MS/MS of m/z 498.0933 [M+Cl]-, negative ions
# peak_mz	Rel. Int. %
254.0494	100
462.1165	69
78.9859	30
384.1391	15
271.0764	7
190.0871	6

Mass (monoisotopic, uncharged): 463.1236
Formulas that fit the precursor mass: C21H25N3O5S2 (+0.7 ppm), C18H29ClF3NO3S2 (+2.1 ppm), C11H23F6N7O2S2 (-4.3 ppm), C14H27F5NO6PS (+4.8 ppm); 148 CHNOPSFCl formulas within 5 ppm
Anyone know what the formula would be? C21H25N3O5S2
Annotate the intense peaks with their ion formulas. 462.1165 C21H24N3O5S2-, 384.1391 C20H22N3O3S-, 254.0494 C11H12NO4S-, 78.9859 CH3O2S-
Losses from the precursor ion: ClH (hydrogen chloride) to 462.1165
Deduced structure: COc1ccc(N(C(C)C(=O)NN=Cc2ccc(OC3CSC3)cc2)S(C)(=O)=O)cc1
Can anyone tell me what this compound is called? N-(4-methoxyphenyl)-N-(1-methyl-2-oxo-2-{2-[4-(3-thietanyloxy)benzylidene]hydrazino}ethyl)methanesulfonamide
Which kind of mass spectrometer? Orbitrap ID-X
Collision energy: 20% (normalized)
